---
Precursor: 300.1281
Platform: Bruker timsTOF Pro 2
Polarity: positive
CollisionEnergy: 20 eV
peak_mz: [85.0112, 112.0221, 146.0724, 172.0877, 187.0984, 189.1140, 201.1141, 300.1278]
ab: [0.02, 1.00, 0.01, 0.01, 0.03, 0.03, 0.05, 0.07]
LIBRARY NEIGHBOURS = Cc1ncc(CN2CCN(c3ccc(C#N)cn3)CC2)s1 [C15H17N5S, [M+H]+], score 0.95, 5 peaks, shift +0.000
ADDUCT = [M+H]+
CANDIDATE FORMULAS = C15H17N5S (+1.2 ppm), C12H24ClFNO2P (-3.0 ppm), C13H24Cl2FNO (-3.6 ppm), C14H21NO4S (+5.7 ppm), C15H14FN5O (+8.6 ppm); 29 CHNOPSFCl formulas within 10 ppm
FORMULA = C15H17N5S
FRAGMENTS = 201.1141 C11H13N4+; 189.1140 C10H13N4+; 112.0221 C5H6NS+
SMILES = Cc1ncsc1CN1CCN(c2ccc(C#N)cn2)CC1
